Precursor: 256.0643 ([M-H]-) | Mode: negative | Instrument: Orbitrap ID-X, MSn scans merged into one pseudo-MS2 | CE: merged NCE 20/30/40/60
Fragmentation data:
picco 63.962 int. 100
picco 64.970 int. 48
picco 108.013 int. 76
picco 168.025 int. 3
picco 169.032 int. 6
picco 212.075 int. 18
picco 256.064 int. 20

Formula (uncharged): C11H15NO4S
Translate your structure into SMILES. Cc1cc(C(=O)O)cc(S(=O)(=O)N(C)C)c1C
Name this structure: 3-(dimethylsulfamoyl)-4,5-dimethylbenzoic acid
